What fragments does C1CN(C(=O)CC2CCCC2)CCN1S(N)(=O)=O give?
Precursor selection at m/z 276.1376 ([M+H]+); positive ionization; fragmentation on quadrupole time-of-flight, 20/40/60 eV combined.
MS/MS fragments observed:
tall (30-100%)	197.1654 [C11H21N2O+] / 166.0651 [C4H12N3O2S+] / 87.0923 [C4H11N2+] / 83.0862 [C6H11+]
medium (5-30%)	276.1389 [C11H22N3O3S+] / 149.0387 [C4H9N2O2S+] / 111.0809 [C7H11O+]
short (0-5%)	85.0765 [C4H9N2+]
Ion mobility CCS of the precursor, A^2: 162.3
